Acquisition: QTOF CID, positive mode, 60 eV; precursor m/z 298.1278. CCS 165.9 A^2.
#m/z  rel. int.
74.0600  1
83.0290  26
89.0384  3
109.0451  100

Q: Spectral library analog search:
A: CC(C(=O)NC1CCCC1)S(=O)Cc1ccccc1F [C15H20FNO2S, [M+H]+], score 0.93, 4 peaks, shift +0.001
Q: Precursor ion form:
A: [M+H]+
Q: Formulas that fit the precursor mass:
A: C8H20FN7S2 (-0.1 ppm), C13H14F3N5 (+1.3 ppm), C12H21F2NO3S (-1.7 ppm), C15H20FNO2S (+2.2 ppm), C8H17F2N7OS (+7.4 ppm); 23 CHNOPSFCl formulas within 10 ppm
Q: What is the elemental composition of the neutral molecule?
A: C15H20FNO2S
Q: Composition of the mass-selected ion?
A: C15H21FNO2S+
Q: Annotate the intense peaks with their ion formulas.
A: 109.0451 C7H6F+, 89.0384 C7H5+
Q: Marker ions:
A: 109.0451 = fluorobenzyl
Q: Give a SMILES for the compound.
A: O=S(Cc1ccc(F)cc1)C(C)C(=O)NC1CCCC1
